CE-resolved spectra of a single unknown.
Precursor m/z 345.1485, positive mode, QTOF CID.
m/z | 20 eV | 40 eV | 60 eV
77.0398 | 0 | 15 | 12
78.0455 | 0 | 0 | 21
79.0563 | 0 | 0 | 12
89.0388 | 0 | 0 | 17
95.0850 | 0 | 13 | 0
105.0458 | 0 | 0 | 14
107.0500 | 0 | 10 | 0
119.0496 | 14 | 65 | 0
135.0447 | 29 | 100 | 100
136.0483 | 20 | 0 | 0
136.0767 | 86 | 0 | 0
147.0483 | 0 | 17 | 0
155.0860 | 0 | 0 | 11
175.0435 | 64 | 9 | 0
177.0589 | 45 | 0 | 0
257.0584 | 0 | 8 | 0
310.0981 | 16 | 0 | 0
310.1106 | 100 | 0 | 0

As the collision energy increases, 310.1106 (C15H20NO4S+) gives way to 135.0447 (C8H7O2+) as the dominant ion.
Q: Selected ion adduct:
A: [M+NH4]+
Q: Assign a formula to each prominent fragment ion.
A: 310.1106 C15H20NO4S+, 177.0589 C7H13O3S+, 175.0435 C7H11O3S+, 147.0483 C6H11O2S+, 136.0767 C8H10NO+, 135.0447 C8H7O2+, 119.0496 C8H7O+, 107.0500 C7H7O+
Q: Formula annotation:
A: C15H21NO5S
Q: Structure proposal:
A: S(=O)(=O)(CCC1CCOCC1)NCc1cccc(C(=O)O)c1
